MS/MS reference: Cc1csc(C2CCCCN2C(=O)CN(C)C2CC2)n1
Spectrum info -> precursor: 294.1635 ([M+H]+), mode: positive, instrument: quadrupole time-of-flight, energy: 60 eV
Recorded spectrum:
68.0495 (6.3) C4H6N+
69.0572 (3.0) C4H7N+
70.9943 (2.2)
72.0028 (3.0)
82.0650 (4.5) C5H8N+
84.0808 (100.0) C5H10N+
94.0649 (2.3) C6H8N+
112.0217 (12.8) C5H6NS+
123.0928 (3.8) C7H11N2+
140.0174 (5.0)
153.0480 (2.2) C7H9N2S+
CCS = 167.9
